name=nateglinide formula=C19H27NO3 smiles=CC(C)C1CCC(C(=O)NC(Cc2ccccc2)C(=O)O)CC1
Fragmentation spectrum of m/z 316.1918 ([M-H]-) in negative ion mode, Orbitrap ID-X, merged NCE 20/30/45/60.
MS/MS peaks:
|Peak|Product m/z|Abund %|
|---|---|---|
|1|41.998|4|
|2|91.055|17|
|3|147.045|10|
|4|164.071|9|
|5|168.139|13|
|6|180.139|3|
|7|316.190|100|
